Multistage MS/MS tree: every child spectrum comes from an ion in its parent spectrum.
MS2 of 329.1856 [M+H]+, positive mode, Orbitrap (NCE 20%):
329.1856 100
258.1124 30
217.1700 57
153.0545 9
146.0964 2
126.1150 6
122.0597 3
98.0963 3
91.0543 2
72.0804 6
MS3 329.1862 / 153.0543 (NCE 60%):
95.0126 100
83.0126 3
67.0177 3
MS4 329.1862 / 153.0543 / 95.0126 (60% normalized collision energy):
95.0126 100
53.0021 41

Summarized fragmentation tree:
C19H25N2O3+, minus C11H16N2 gives C8H9O3+, minus C3H6O gives C5H3O2+
Formula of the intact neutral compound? C19H24N2O3. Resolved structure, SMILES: CC(CN1CCN(Cc2ccccc2)CC1)OC(=O)c1ccco1.
